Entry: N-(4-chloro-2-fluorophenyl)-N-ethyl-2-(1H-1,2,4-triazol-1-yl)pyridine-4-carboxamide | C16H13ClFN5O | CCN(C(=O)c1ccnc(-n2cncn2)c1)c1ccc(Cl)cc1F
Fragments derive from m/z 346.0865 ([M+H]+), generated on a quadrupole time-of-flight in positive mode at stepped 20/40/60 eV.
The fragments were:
91.0295 3
92.0376 4
118.0406 4
119.0485 26
123.9955 4
144.0017 9 C6H4ClFN+
146.0355 6
171.9969 14 C7H4ClFNO+
172.0331 6 C8H8ClFN+
182.1184 4
200.0282 4 C9H8ClFNO+
213.0467 3
214.0543 4
249.0236 5 C12H7ClFN2O+
277.0548 8 C14H11ClFN2O+
291.0454 15
319.0766 52
346.0876 100 C16H14ClFN5O+
CCS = 183.4
